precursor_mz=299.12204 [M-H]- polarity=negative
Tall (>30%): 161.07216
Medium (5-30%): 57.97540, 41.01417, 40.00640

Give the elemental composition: C17H20N2OS. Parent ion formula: C17H19N2OS-. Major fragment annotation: 57.97540 CNS-. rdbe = 9. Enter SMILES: C(=S)(NCCc1ccccc1)NCc1ccccc1OC. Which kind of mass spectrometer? Orbitrap ID-X. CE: NCE 60%.
